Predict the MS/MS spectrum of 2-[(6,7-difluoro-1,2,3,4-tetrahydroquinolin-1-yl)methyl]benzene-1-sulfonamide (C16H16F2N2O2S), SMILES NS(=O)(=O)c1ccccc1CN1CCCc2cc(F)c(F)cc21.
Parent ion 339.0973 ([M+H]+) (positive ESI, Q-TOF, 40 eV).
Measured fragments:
peak_mz	RA
109.0113	0.03
134.0070	0.07
154.0466	0.03
168.0627	0.38
169.0704	1.00
230.0781	0.23
CCS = 168.0
